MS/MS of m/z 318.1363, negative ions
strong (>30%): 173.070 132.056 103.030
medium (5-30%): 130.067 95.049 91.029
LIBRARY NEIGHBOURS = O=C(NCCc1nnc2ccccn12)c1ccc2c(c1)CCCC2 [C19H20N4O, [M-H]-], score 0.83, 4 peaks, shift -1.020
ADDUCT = [M-H]-
NEUTRAL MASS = 319.1433
FORMULA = C18H17N5O
FRAGMENTS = 173.070 C10H9N2O-, 132.056 C7H6N3-, 130.067 C9H8N-, 103.030 C6H3N2-
SMILES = Cc1ccc2cc(C(=O)NCCc3nnc4ccccn34)[nH]c2c1
INSTRUMENT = Bruker timsTOF Pro 2
COLLISION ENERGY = 40 eV
CCS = 199.9
